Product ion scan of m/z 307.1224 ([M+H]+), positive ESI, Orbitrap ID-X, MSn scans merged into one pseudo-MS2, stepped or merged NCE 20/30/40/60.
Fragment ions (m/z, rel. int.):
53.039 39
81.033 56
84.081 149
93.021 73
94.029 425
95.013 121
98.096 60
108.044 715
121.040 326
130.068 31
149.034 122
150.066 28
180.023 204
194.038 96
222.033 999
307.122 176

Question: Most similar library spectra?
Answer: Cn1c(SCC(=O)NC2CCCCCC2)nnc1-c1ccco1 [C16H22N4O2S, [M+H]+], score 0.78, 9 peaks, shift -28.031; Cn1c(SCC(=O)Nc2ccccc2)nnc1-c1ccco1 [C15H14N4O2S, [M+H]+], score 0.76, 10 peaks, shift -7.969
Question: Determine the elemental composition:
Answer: C14H18N4O2S
Question: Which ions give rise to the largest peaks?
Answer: 222.033 C9H8N3O2S+, 194.038 C8H8N3OS+, 180.023 C7H6N3OS+, 98.096 C6H12N+, 84.081 C5H10N+
Question: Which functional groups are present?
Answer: amide, thioether, piperidine, furan
Question: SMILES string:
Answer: C1CCCCN1C(=O)CSc1nnc(-c2ccco2)n1C
